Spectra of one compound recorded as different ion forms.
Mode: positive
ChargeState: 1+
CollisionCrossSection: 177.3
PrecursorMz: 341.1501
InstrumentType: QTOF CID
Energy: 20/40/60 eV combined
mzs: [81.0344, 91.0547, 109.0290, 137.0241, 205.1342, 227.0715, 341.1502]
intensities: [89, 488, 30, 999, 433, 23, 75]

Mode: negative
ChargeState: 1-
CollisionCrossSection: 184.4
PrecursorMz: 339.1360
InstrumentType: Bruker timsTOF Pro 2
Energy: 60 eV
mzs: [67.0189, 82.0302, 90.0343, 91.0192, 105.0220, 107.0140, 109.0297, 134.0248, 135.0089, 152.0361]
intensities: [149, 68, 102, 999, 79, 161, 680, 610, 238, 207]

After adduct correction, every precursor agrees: 340.1428 from 341.1501 as [M+H]+, 340.1433 from 339.1360 as [M-H]-.
- MolecularFormula: C19H20N2O4
- What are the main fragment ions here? from the [M+H]+ precursor, 205.1342 C12H17N2O+; 137.0241 C7H5O3+; 91.0547 C7H7+; 81.0344 C5H5O+
- Structure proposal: O=C(NCC1CC(=O)N(Cc2ccccc2)C1)c1ccc(O)cc1O
